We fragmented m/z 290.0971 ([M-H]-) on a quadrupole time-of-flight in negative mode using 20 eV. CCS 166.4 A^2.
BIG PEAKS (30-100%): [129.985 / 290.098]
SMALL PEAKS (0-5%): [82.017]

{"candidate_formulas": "C8H16F3N3O5 (+0.6 ppm), C14H17N3O2S (+0.8 ppm), C19H14FNO (-5.4 ppm), C6H16ClF2N7O2 (+7.5 ppm), C16H15F2NO2 (-9.3 ppm); 35 CHNOPSFCl formulas within 10 ppm", "formula": "C14H17N3O2S", "precursor_ion": "C14H16N3O2S-", "rdbe": "8", "smiles": "c1(C)cc(C)c2c(c1)N(S(=O)(=O)c1cn[nH]c1)CCC2"}
